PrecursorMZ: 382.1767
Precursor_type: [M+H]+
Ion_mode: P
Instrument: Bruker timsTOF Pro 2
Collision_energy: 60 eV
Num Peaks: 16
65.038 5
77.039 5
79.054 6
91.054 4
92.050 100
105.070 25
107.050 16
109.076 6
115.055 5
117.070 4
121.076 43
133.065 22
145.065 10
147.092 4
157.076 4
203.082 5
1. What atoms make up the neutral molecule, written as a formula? C21H23N3O4
2. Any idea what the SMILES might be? c12ccccc1OCC(CO)(NC(=O)C1CC(=O)N(Cc3ccccn3)C1)C2
